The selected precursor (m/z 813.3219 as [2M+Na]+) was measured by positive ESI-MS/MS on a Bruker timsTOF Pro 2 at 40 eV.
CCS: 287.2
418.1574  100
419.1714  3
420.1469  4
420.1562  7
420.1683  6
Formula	C22H25N3O2S
Rdbe	12
